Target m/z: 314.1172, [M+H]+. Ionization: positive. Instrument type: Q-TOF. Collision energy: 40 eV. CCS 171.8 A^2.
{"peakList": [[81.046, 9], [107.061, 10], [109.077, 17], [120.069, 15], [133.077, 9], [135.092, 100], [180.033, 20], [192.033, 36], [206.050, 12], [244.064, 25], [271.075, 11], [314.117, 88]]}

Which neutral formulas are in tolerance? C16H16ClN5 (+1.6 ppm), C14H20NO5P (+6.4 ppm), C11H22ClFN3O2P (-7.3 ppm), C9H15N9O2S (+9.5 ppm); 47 CHNOPSFCl formulas within 10 ppm
Chemical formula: C16H16ClN5
Annotated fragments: 244.064 C13H11ClN3+, 192.033 C9H7ClN3+, 180.033 C8H7ClN3+, 135.092 C8H11N2+, 109.077 C6H9N2+
Write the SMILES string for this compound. Clc1cnc2nc(N3CCC(c4ncc[nH]4)CC3)ccc2c1
